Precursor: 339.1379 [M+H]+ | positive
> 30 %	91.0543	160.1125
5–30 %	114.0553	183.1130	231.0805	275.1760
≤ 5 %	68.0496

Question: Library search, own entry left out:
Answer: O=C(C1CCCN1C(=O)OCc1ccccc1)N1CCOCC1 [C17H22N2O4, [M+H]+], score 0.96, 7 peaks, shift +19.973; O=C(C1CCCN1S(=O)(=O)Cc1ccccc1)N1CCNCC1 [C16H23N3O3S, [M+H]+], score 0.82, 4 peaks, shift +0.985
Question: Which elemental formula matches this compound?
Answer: C16H22N2O4S
Question: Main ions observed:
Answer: 231.0805 C9H15N2O3S+; 183.1130 C9H15N2O2+; 91.0543 C7H7+
Question: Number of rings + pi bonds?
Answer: 7
Question: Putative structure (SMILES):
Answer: O=C(C1CCCN1S(=O)(=O)Cc1ccccc1)N1CCOCC1
Question: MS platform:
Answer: Bruker timsTOF Pro 2
Question: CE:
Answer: 20/40/60 eV combined
Question: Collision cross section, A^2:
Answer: 170.6
